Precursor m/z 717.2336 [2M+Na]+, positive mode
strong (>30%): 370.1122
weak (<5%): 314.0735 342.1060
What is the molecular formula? C16H18FN5OS. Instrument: Bruker timsTOF Pro 2. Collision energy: 40 eV. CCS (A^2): 259.9.
